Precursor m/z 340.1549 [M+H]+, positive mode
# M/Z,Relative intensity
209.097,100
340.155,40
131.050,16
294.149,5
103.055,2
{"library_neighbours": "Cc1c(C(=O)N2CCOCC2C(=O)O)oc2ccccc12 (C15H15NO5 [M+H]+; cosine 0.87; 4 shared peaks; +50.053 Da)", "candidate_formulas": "C20H21NO4 (+1.7 ppm), C18H18FN5O (-5.6 ppm), C13H26FN3O2S2 (+7.6 ppm), C13H26NO7P (+8.7 ppm); 46 CHNOPSFCl formulas within 10 ppm", "formula": "C20H21NO4", "precursor_ion": "C20H22NO4+", "fragments": "294.149 C19H20NO2+; 209.097 C15H13O+; 131.050 C9H7O+", "rdbe": "11", "groups": "carboxylic acid; amide; benzene ring; morpholine", "smiles": "O=C(O)C1CN(C(=O)c2ccccc2CCc2ccccc2)CCO1", "instrument": "Bruker timsTOF Pro 2", "collision_energy": "20 eV", "ccs": "174.3"}
